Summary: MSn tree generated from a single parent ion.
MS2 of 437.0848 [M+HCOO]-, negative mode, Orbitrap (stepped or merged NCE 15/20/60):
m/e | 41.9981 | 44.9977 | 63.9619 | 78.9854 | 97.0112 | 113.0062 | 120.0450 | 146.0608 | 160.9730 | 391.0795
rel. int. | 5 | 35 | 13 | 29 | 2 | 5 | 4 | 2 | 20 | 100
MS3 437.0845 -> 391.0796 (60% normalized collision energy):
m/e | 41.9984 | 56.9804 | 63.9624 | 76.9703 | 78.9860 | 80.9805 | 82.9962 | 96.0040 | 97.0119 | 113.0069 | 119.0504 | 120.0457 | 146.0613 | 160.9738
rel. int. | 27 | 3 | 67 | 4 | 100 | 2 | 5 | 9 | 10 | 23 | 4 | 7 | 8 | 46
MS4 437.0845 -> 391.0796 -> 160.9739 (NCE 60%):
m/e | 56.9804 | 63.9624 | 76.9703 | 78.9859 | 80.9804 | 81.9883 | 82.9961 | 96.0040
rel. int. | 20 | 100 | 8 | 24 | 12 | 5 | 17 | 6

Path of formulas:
C19H21N2O6S2- -(CH2O2)-> C18H19N2O4S2- -(C13H14N2O2)-> C5H5O2S2-
1. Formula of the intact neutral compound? C18H20N2O4S2
2. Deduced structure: N1(C(=O)c2cc(S(C)(=O)=O)cs2)CCC(NC(=O)c2ccccc2)CC1
